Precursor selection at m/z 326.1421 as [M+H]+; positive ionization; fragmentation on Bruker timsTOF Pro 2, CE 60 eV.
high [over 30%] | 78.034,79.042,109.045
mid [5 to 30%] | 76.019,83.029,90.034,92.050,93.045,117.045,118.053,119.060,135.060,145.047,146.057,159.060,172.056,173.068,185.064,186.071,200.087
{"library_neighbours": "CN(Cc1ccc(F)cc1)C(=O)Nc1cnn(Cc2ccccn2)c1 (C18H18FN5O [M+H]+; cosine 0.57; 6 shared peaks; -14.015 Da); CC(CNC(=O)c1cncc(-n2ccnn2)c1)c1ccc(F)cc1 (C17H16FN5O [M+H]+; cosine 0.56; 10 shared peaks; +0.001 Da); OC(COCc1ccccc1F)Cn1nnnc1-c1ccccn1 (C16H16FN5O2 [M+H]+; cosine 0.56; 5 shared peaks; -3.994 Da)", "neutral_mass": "325.1339", "formula": "C17H16FN5O", "diagnostic_ions": "109.045 = fluorobenzyl", "groups": "amide; benzene ring; pyridine; aryl fluoride", "smiles": "O=C(NCCCc1cccc(F)c1)c1cncc(-n2ccnn2)c1"}
